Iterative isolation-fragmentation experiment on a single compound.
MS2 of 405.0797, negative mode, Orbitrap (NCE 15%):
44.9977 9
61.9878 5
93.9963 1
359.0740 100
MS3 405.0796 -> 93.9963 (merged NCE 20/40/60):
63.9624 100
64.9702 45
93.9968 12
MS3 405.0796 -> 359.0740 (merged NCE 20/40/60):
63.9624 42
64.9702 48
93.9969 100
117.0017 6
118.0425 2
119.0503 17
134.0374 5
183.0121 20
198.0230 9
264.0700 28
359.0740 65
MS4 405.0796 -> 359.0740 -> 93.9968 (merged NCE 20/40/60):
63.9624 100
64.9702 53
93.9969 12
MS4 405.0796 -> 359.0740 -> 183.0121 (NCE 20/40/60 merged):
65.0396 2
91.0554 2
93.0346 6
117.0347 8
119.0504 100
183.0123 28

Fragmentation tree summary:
C15H21N2O7S2- -(C14H17NO5S)-> CH4NO2S-
C15H21N2O7S2- -(CH2O2)-> C14H19N2O5S2- -(C13H15NO3S)-> CH4NO2S-
C15H21N2O7S2- -(CH2O2)-> C14H19N2O5S2- -(C6H12N2O2S)-> C8H7O3S-
{"adduct": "[M+HCOO]-", "formula": "C14H20N2O5S2", "smiles": "CNS(=O)(=O)C1CCN(S(=O)(=O)c2cccc3c2OCC3)CC1"}
